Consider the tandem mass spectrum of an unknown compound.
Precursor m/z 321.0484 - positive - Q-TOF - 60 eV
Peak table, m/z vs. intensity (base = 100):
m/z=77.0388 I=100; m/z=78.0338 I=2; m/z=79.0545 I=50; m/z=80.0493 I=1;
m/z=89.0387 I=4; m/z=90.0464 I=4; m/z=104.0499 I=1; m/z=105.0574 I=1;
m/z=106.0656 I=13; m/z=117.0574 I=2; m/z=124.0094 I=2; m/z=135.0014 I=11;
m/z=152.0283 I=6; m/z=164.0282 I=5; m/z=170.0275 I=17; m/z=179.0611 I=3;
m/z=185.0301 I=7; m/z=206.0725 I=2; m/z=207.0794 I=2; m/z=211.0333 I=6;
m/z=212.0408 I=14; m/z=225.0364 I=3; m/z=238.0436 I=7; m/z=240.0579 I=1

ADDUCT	[M+H]+
FRAGMENTS	170.0275 C7H8NO2S+, 79.0545 C6H7+, 77.0388 C6H5+
DIAGNOSTIC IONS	77.0388 = phenyl
FORMULA	C13H12N4O2S2
RDBE	10
SMILES	NS(=O)(=O)c1cccc(CNc2ncnc3ccsc23)c1
